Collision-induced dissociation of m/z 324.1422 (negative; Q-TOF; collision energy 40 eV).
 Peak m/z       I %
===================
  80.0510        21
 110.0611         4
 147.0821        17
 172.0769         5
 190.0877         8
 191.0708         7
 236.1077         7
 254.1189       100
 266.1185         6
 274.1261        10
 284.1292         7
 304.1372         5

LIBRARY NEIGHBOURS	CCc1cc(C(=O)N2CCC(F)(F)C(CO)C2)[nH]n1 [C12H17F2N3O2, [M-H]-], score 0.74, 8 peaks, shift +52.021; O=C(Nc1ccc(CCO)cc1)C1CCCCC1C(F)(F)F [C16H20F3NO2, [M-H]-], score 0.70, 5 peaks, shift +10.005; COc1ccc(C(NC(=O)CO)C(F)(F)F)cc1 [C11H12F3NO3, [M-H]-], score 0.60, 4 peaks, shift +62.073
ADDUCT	[M-H]-
FORMULA	C17H21F2NO3
SMILES	O=C(c1ccc2c(c1O)CCCC2)N1CCC(F)(F)C(CO)C1
